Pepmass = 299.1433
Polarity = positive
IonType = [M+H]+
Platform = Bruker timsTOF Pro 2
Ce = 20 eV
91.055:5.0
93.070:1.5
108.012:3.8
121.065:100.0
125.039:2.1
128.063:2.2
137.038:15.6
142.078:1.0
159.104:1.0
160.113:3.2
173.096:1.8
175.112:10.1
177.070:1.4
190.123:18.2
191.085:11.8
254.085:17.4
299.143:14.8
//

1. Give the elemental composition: C14H22N2O3S
2. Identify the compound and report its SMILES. COc1ccccc1CC1CCCN1S(=O)(=O)N(C)C
3. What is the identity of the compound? 2-[(2-methoxyphenyl)methyl]-N,N-dimethylpyrrolidine-1-sulfonamide
